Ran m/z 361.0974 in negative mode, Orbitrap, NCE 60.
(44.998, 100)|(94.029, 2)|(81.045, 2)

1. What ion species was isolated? [M+HCOO]-
2. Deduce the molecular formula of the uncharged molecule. C15H16N4O2S
3. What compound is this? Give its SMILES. Cn1nccc1-c1ccc(CNC(=O)NCc2cccs2)o1
